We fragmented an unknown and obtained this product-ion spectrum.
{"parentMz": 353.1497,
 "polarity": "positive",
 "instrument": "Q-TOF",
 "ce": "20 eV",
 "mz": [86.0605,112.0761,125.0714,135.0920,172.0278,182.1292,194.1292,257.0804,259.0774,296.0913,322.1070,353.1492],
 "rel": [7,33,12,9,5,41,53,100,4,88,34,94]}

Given [M+H]+, one obtains M = 353.1497 - 1.0073 = 352.1424 Da.
Accurate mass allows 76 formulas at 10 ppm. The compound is C15H21ClN6O2 (+2.8 ppm, 8 rings plus double bonds).
Fragment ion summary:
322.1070 C14H17ClN5O2+, loss of methylamine (CH5N)
296.0913 C12H15ClN5O2+, loss of C3H7N
257.0804 C10H14ClN4O2+, loss of C5H8N2
194.1292 C10H16N3O+, loss of C5H6ClN3O
182.1292 C9H16N3O+, loss of C6H6ClN3O
135.0920 C8H11N2+, loss of C7H11ClN4O2
125.0714 C6H9N2O+, loss of C9H13ClN4O
112.0761 C6H10NO+, loss of C9H12ClN5O
86.0605 C4H8NO+, loss of C11H14ClN5O
Fragments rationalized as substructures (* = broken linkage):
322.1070 *CCOC(CNC(=O)Cn1cc(Cl)cn1)C(*)c1ccnn1C
296.0913 *OC(CNC(=O)Cn1cc(Cl)cn1)C(*)c1ccnn1C
194.1292 *CC1OCCN(C)C1c1ccnn1C
182.1292 *C1OCCN(C)C1c1ccnn1C
Annotation: n1cc(Cl)cn1CC(=O)NCC1OCCN(C)C1c1ccnn1C, C15H21ClN6O2
